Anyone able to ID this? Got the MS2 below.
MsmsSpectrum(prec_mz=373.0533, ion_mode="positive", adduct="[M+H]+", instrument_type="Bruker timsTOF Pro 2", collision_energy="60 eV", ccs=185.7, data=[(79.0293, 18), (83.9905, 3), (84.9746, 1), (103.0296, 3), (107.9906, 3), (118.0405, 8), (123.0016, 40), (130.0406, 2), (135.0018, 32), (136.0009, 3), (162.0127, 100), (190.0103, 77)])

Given [M+H]+, one obtains M = 373.0533 - 1.0073 = 372.0460 Da.
formula_candidates=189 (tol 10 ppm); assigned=C17H13ClN4O2S; error=+3.4 ppm; rdbe=13
Working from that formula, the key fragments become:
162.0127 C7H4N3S+, loss of C10H10ClNO2
135.0018 C6H3N2S+, loss of C11H11ClN2O2
123.0016 C5H3N2S+, loss of C12H11ClN2O2
79.0293 C4H3N2+, loss of C13H11ClN2O2S
Spectrum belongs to 8-chloro-2-methyl-4-[2-(pyrazin-2-yl)-1,3-thiazole-4-carbonyl]-3,4-dihydro-2H-1,4-benzoxazine (C17H13ClN4O2S); structure given as CC1CN(C(=O)c2csc(-c3cnccn3)n2)c2cccc(Cl)c2O1.
Closely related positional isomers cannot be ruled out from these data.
